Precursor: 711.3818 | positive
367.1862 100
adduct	[2M+Na]+
formula	C17H24N6O2
fragments	367.1862 C17H24N6NaO2+
instrument	Bruker timsTOF Pro 2
collision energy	20/40/60 eV combined
ccs	259.1
